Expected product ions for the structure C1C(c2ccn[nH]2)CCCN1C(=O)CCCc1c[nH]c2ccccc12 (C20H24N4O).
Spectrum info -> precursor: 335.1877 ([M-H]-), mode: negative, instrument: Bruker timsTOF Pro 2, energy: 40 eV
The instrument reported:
81.0463 9 C4H5N2-; 128.0503 4 C9H6N-; 148.0881 3 C8H10N3-; 150.1033 100 C8H12N3-; 156.0818 18 C11H10N-; 166.0656 5 C12H8N-; 184.0762 24 C12H10NO-
CCS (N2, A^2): 175.9
